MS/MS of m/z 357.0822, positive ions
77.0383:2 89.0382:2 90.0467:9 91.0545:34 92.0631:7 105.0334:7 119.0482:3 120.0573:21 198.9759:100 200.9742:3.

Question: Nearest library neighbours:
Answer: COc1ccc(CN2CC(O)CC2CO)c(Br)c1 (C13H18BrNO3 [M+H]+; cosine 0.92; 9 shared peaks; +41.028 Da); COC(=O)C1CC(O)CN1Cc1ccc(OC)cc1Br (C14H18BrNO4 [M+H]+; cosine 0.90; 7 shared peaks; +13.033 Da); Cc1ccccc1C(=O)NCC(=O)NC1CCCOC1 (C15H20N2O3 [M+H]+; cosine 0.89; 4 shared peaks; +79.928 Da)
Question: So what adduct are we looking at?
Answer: [M+H]+
Question: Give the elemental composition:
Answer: C15H21BrN2O3
Question: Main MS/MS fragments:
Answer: 198.9759 C8H8BrO+, 120.0573 C8H8O+, 92.0631 C7H8+, 91.0545 C7H7+, 90.0467 C7H6+
Question: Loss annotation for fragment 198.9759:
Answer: C7H14N2O2
Question: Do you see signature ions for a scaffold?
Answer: 91.0545 = benzyl/tropylium; 77.0383 = phenyl
Question: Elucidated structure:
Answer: COCC1(C(N)=O)CCCN1Cc1ccc(OC)cc1Br
Question: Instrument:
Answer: Bruker timsTOF Pro 2
Question: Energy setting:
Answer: 60 eV
Question: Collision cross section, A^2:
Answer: 170.9
